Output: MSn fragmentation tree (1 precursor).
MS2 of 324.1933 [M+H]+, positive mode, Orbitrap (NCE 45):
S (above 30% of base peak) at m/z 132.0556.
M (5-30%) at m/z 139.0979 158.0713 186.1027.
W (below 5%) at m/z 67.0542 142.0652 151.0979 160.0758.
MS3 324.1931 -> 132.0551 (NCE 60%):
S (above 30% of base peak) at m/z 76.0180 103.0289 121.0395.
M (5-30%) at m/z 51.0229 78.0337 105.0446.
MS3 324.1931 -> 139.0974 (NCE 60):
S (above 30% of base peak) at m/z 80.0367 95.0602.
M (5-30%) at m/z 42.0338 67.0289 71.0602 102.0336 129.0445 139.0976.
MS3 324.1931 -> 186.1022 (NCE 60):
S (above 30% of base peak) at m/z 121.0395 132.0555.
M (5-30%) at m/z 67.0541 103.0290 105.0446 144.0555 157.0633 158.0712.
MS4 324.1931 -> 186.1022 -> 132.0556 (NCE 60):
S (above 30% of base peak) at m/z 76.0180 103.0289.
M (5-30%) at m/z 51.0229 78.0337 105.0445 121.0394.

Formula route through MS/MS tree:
C17H22N7+ -(C10H16N4)-> C7H6N3+
C17H22N7+ -(C11H11N3)-> C6H11N4+
C17H22N7+ -(C6H10N4)-> C11H12N3+ -(C4H6)-> C7H6N3+
Q: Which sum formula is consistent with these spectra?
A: C17H21N7
Q: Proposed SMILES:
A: CN(C)c1cc(NC2CCN(c3cc(C#N)ccn3)CC2)ncn1
